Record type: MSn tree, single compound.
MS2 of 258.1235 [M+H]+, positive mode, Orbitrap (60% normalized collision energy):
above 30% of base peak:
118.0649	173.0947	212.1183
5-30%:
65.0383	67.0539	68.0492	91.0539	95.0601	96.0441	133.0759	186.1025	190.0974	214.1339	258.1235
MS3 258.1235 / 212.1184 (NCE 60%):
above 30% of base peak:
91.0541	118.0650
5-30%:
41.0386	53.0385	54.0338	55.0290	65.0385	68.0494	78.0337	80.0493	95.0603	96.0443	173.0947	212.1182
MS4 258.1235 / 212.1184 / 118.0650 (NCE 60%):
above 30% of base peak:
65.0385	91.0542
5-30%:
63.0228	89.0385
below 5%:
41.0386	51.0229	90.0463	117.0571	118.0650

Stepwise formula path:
C14H16N3O2+, minus CH2O2 gives C13H14N3+
1. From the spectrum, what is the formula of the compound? C14H15N3O2
2. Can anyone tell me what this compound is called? 3-(3-methylphenyl)-5H,6H,7H,8H-[1,2,4]triazolo[4,3-a]pyridine-6-carboxylic acid
3. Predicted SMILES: Cc1cccc(-c2nnc3n2CC(C(=O)O)CC3)c1
